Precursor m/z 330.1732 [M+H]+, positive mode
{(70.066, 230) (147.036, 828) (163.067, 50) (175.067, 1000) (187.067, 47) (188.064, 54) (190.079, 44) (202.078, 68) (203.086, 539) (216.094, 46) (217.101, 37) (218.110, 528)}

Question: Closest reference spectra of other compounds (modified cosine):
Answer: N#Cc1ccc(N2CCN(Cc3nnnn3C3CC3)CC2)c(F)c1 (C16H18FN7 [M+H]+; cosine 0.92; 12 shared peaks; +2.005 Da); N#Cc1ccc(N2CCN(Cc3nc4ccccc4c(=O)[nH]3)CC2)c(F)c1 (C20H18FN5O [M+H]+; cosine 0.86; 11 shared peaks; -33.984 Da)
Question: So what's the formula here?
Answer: C17H20FN5O
Question: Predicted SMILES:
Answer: CC(C)c1nc(CN2CCN(c3ccc(C#N)cc3F)CC2)no1
Question: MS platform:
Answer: Bruker timsTOF Pro 2
Question: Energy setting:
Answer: 40 eV
Question: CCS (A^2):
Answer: 187.7
